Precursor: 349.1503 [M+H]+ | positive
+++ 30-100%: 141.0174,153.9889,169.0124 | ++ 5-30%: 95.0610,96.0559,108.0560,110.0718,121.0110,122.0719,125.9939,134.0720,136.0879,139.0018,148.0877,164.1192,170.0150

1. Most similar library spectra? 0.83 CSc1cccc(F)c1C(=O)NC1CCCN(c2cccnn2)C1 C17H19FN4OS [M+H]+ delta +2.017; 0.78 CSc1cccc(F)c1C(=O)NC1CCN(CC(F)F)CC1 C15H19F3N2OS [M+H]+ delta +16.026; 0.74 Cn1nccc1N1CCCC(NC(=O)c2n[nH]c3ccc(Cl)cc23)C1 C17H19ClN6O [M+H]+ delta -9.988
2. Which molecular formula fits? C17H21FN4OS
3. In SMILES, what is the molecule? CSc1cccc(F)c1C(=O)NC1CCCN(c2ccnn2C)C1
4. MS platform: Bruker timsTOF Pro 2
5. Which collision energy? 60 eV
